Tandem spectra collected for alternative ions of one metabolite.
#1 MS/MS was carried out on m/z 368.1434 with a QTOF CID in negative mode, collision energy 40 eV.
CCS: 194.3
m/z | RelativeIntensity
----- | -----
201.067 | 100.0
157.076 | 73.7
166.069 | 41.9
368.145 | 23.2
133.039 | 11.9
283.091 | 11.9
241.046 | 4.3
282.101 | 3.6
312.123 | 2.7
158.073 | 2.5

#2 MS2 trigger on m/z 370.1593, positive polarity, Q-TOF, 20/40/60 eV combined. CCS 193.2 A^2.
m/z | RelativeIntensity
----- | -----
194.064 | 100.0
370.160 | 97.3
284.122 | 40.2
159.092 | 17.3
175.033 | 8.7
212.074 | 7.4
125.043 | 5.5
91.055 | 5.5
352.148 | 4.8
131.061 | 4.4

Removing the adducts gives 369.1507 from 368.1434 as [M-H]-, 369.1520 from 370.1593 as [M+H]+.
1. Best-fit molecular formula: C20H23N3O2S
2. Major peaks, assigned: from the [M-H]- precursor, 283.091 C16H15N2OS-; 201.067 C11H9N2O2-; 166.069 C9H12NS-; 157.076 C10H9N2-; 133.039 C7H5N2O-
3. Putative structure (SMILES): CC1CN(C(=O)c2csc(C3CCCCC3)n2)c2ccccc2NC1=O
